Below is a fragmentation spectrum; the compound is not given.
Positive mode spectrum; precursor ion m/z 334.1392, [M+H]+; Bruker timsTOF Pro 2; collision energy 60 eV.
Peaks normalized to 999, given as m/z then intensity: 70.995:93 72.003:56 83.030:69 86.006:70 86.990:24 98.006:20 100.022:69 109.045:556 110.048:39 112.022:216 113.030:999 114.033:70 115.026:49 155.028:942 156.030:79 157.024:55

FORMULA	C17H20FN3OS
GROUPS	urea; benzene ring; thiazole; aryl fluoride
SMILES	Cc1ncc(CNC(=O)N(Cc2ccccc2F)C2CCC2)s1
